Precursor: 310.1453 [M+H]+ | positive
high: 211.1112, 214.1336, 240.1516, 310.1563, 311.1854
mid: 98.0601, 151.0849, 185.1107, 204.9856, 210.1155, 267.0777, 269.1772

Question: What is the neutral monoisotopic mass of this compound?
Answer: 309.1376
Question: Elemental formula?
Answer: C16H20FNO4
Question: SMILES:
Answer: CCOC(=O)c1ccc(F)c(C)c1NC(=O)C1CCCCO1
Question: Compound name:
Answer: ethyl 4-fluoro-3-methyl-2-(oxane-2-amido)benzoate
Question: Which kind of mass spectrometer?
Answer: Bruker timsTOF Pro 2
Question: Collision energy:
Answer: 20/40/60 eV combined
Question: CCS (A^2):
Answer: 242.8
